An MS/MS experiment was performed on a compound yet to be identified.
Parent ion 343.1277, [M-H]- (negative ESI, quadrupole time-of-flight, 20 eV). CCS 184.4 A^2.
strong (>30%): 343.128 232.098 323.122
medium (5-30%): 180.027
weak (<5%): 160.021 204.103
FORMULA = C16H19F3N2O3
SMILES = CCOCc1cccc(NC(=O)C2CC(=O)N(CC(F)(F)F)C2)c1
